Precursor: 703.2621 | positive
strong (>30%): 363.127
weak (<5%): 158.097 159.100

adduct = [2M+Na]+
formula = C18H20N4OS
groups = amide; benzene ring; thiophene
smiles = CC(C(=O)NC(C)(C)c1cn(-c2ccccc2)nn1)c1cccs1
instrument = Bruker timsTOF Pro 2
collision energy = 40 eV
ccs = 264.0
